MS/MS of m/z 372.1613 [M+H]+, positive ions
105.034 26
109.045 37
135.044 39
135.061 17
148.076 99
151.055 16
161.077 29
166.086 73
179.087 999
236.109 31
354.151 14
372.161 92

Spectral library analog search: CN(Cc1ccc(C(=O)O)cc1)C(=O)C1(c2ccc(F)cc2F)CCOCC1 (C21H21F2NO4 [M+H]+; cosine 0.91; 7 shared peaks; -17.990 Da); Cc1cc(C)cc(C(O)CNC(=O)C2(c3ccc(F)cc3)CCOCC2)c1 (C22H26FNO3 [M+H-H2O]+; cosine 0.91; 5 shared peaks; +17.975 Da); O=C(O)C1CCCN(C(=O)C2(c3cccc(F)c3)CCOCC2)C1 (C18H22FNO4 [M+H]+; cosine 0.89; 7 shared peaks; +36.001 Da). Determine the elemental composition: C21H22FNO4. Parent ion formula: C21H23FNO4+. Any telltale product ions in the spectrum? 109.045 = fluorobenzyl; 105.034 = benzoyl. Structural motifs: carboxylic acid, amide, benzene ring, aryl fluoride. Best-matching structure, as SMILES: C1COCCC1(C(=O)N(C)Cc1ccc(C(=O)O)cc1)c1ccc(F)cc1. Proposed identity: 4-({1-[4-(4-fluorophenyl)oxan-4-yl]-N-methylformamido}methyl)benzoic acid. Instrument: Bruker timsTOF Pro 2. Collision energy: 20 eV. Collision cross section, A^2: 186.2.
